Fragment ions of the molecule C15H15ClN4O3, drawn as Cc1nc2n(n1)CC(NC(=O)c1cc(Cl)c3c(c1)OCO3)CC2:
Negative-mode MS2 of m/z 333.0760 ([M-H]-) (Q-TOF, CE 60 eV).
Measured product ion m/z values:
Mass	intensity	label
89.004	100	C6HO-
124.980	57	C6H2ClO-
134.073	5	C7H8N3-
96.058	4	C4H6N3-
120.057	4	C6H6N3-
154.052	3
122.071	3	C6H8N3-
91.017	2	C6H3O-
